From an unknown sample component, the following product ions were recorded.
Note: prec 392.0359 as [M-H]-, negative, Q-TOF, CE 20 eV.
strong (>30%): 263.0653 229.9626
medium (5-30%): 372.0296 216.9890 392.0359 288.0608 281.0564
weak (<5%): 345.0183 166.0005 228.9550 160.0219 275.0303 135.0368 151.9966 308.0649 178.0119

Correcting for [M-H]-, the parent compound comes out at 392.0359 + 1.0073 = 393.0432 Da.
There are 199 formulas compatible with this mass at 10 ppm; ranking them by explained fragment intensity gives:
C16H12FN3O6S +0.2 ppm, 100%
C14H14F3N3O3S2 +0.8 ppm, 100%
C17H13F2N3O2S2 +3.7 ppm, 100%
Tie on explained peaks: C17H13F2N3O2S2 vs C16H12FN3O6S. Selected C17H13F2N3O2S2 at +3.7 ppm, RDBE 12.
Explained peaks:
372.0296 C17H11FN3O2S2-, loss of hydrogen fluoride (FH)
345.0183 C16H10FN2O2S2-, loss of CH2FN
Taken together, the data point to O=S(=O)(Nc1nnc(C2(c3ccccc3)CC2)s1)c1c(F)cccc1F (C17H13F2N3O2S2).
